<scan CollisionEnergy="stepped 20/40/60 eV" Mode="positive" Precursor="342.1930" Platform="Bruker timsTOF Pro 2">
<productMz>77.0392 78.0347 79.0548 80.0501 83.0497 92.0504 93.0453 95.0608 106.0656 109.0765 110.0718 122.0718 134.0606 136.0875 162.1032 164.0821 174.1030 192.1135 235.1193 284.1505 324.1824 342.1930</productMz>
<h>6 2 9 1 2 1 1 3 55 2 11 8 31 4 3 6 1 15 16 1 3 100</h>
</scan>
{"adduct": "[M+H]+", "formula": "C18H23N5O2", "groups": "amide; aniline nitrogen; pyrimidine", "smiles": "Cc1nccc(NC2COCCC2NC(=O)c2cccn2C2CC2)n1"}
